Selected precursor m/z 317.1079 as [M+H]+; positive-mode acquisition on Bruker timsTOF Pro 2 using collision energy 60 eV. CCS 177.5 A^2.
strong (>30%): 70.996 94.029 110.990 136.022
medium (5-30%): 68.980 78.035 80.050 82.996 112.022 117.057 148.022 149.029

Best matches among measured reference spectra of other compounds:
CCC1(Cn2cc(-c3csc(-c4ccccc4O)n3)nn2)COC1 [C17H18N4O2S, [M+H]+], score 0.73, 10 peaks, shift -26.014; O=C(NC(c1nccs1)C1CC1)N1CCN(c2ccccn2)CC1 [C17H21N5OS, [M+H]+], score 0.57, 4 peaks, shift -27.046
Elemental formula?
C15H16N4O2S
Assign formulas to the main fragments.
68.980 C3HS+
Structural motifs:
furan; thiazole
Enter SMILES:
CCC1(Cn2cc(-c3csc(-c4ccoc4)n3)nn2)COC1
